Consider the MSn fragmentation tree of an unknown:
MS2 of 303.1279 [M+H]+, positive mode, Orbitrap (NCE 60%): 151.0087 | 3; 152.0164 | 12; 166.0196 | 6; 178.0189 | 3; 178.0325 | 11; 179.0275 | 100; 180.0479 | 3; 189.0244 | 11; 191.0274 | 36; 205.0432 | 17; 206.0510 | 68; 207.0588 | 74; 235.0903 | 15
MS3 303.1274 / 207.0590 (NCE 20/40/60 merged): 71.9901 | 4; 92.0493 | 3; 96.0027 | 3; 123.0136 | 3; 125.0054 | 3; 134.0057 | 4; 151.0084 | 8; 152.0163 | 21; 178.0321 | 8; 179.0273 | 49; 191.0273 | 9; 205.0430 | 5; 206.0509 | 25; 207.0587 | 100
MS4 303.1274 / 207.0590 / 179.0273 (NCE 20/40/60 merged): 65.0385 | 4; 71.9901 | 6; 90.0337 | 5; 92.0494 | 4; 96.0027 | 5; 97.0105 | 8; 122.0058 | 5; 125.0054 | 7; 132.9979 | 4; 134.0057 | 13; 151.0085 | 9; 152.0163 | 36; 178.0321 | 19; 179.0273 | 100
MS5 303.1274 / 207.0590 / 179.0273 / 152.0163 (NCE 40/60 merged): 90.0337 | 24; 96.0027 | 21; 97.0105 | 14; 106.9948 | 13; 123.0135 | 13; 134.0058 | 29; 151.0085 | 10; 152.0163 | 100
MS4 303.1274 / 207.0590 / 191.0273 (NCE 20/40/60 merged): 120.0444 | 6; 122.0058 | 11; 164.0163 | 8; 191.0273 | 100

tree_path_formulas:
C15H19N4OS+, minus C5H8N2 gives C10H11N2OS+, minus C2H4 gives C8H7N2OS+, minus CHN gives C7H6NOS+
C15H19N4OS+, minus C5H8N2 gives C10H11N2OS+, minus CH4 gives C9H7N2OS+
- What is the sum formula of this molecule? C15H18N4OS
- Please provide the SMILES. CCOc1cccc2sc(NCCCn3ccnc3)nc12
